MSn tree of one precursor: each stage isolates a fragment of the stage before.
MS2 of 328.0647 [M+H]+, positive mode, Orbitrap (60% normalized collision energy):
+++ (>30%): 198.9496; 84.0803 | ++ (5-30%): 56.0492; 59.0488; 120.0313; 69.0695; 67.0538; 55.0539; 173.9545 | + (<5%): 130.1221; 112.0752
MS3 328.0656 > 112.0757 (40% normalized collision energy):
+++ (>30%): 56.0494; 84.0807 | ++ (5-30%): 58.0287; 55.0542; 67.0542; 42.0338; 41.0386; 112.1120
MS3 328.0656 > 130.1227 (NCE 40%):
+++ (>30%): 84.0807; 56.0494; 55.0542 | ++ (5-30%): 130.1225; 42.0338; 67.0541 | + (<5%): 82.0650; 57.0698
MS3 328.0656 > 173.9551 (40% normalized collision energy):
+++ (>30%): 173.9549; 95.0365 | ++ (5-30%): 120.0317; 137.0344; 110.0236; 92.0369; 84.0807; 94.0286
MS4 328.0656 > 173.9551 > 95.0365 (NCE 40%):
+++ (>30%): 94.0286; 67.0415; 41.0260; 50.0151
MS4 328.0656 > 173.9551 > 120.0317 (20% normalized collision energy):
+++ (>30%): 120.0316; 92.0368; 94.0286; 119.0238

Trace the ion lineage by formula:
C13H19BrN3O2+ -(C7H9BrN2O)-> C6H10NO+
C13H19BrN3O2+ -(C6H3BrN2O)-> C7H16NO+
formula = C13H18BrN3O2
smiles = CCOCC1CCN(C(=O)Nc2ccncc2Br)C1
